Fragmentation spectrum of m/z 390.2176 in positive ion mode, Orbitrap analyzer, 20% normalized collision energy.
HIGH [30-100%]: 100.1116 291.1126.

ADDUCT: [M+H]+
CANDIDATE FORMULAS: C24H27N3O2 (0.0 ppm), C18H33Cl2N5 (-2.5 ppm), C13H29F2N5O6 (+4.5 ppm), C14H28FN9OS (-4.7 ppm); 31 CHNOPSFCl formulas within 5 ppm
FORMULA: C24H27N3O2
GROUPS: amide, benzene ring, indole, piperidine
SMILES: Cc1cccc(C(=O)Nc2c(C(=O)N3CCC(C)CC3)[nH]c3ccc(C)cc23)c1
